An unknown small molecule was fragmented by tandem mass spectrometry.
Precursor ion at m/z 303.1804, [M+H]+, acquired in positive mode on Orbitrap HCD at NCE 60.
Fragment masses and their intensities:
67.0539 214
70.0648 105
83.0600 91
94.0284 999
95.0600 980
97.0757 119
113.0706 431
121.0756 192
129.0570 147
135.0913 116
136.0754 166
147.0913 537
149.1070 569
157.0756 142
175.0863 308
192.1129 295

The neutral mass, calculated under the [M+H]+ assumption, is 303.1804 - 1.0073 = 302.1731 Da.
9 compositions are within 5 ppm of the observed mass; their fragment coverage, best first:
C9H19FN10O +1.3 ppm, 100%
C16H22N4O2 -3.8 ppm, 100%
C11H23ClN8 -1.0 ppm, 58%
C14H21F3N4 +4.3 ppm, 57%
Equal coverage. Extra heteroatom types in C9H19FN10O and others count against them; C16H22N4O2 stands (-3.8 ppm, RDBE 8).
Annotated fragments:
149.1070 C9H13N2+, loss of C7H10N2O2
147.0913 C9H11N2+, loss of C7H12N2O2
113.0706 C5H9N2O+, loss of C11H14N2O
95.0600 C5H7N2+, loss of C11H16N2O2
94.0284 C5H4NO+, loss of C11H19N3O
Cleavage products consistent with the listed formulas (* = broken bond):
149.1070 *CCCC(C*)c1cc(C)[nH]n1
147.0913 *CCCC(C*)c1cc(C)[nH]n1
95.0600 *C(*)c1cc(C)[nH]n1
Solution: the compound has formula C16H22N4O2 and SMILES Cc1cc(C2CCCN(C(=O)NCCc3ccco3)C2)n[nH]1.
